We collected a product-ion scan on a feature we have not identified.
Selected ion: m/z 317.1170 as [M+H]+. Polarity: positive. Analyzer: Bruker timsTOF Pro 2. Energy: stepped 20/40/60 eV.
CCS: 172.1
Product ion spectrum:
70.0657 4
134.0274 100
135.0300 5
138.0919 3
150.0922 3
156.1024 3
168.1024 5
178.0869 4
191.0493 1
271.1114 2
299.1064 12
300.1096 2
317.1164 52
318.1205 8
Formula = C13H20N2O5S
Smiles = O=C(O)C1CN(C(=O)CN2CCCS2(=O)=O)CC1C1CC1
Name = (3R,4R)-4-cyclopropyl-1-[2-(1,1-dioxo-1lambda6,2-thiazolidin-2-yl)acetyl]pyrrolidine-3-carboxylic acid
